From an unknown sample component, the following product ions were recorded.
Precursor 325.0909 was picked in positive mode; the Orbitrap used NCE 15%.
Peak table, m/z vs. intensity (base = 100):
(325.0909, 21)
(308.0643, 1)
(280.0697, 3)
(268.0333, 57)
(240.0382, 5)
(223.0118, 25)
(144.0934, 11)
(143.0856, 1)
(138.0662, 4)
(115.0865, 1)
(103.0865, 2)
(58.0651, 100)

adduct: [M+H]+
formula: C15H21BrN2O
smiles: CC(C)(N)C(=O)NCC1(Cc2cccc(Br)c2)CC1
